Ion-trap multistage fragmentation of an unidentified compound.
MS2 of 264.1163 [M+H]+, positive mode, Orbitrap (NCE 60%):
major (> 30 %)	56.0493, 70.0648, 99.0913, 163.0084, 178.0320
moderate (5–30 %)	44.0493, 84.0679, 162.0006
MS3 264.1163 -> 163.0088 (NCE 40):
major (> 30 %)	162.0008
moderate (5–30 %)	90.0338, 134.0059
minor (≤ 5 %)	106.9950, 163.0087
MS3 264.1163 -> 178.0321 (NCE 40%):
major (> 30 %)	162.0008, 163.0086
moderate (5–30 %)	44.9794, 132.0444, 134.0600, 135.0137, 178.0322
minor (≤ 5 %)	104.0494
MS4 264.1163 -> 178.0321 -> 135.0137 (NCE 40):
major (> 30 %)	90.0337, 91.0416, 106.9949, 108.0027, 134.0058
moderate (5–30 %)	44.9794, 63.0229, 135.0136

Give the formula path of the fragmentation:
C13H18N3OS+ -(C5H13N2)-> C8H5NOS+
C13H18N3OS+ -(C4H10N2)-> C9H8NOS+ -(C2H3O)-> C7H5NS+
formula	C13H17N3OS
smiles	COc1ccc2nc(CN3CCNCC3)sc2c1
